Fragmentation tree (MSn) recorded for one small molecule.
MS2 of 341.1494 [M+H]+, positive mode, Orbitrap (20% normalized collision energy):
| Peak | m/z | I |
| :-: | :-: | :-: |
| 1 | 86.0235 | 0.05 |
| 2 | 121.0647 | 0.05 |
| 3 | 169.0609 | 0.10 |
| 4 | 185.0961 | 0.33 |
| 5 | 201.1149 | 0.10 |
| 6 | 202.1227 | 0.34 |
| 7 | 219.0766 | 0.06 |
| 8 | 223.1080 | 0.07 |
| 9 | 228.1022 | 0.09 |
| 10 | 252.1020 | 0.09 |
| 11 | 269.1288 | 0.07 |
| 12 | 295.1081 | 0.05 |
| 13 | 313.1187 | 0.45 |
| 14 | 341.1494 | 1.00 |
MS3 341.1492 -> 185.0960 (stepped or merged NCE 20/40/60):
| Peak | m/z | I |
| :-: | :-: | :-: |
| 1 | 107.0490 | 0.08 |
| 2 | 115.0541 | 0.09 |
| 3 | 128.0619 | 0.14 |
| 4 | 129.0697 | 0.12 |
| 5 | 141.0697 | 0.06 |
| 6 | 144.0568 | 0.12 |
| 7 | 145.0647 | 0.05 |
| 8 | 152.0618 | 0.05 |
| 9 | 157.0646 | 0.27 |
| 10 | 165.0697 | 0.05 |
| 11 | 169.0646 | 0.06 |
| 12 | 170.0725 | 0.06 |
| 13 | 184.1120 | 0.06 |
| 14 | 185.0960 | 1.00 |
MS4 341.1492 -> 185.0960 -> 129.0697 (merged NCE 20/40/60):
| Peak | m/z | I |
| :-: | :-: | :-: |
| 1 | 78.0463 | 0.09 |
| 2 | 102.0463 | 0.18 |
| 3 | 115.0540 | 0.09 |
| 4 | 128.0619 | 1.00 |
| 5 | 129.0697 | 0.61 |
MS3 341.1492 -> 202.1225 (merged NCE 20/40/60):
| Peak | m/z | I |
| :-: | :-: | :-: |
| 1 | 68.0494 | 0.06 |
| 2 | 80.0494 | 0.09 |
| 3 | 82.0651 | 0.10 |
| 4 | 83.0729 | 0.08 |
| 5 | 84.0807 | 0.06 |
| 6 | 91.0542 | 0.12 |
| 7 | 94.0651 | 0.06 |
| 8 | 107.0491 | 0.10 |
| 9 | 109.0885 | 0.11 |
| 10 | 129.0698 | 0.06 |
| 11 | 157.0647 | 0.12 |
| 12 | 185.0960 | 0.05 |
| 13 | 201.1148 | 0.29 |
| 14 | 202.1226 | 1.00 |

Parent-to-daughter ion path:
C19H21N2O4+ -(C6H8N2O3)-> C13H13O+ -(C3H4O)-> C10H9+
C19H21N2O4+ -(C6H5NO3)-> C13H16NO+
formula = C19H20N2O4
smiles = CCOc1nc(C(=O)N2CCCC3(C=Cc4ccccc4O3)C2)co1
